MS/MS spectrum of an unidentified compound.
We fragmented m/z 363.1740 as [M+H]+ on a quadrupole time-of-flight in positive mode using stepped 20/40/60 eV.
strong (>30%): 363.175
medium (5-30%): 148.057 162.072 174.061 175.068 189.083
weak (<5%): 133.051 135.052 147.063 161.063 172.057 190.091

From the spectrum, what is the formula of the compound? C20H19FN6
Tentative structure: CC1(C)Cc2c(cnn2-c2ccc(F)cc2)CN(c2ccnc(C#N)n2)C1
